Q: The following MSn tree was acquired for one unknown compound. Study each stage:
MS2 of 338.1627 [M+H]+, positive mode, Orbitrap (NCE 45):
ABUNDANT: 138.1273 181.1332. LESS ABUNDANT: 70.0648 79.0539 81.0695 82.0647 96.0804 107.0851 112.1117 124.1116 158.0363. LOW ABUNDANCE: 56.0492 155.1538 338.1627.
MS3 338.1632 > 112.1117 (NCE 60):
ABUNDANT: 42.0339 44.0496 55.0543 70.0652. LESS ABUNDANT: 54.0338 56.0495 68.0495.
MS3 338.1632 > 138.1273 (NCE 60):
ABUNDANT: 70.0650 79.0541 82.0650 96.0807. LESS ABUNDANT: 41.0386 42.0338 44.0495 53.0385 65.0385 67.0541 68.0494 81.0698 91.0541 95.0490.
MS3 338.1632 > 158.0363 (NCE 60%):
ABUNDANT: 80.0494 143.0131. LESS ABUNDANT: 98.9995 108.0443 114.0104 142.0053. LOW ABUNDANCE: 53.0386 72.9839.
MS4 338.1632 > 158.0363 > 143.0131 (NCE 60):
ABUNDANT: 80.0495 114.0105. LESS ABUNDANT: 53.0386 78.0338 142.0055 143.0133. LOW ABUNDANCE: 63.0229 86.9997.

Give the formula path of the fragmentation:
C17H25ClN3O2+ -(C10H11ClN2O2)-> C7H14N+
C17H25ClN3O2+ -(C8H9ClN2O2)-> C9H16N+
C17H25ClN3O2+ -(C10H16N2O)-> C7H9ClNO+ -(CH3)-> C6H6ClNO+
Q: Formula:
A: C17H24ClN3O2
Q: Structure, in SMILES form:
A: C1CCC2CC(NC(=O)Nc3cc(Cl)ccc3OC)CC1N2C
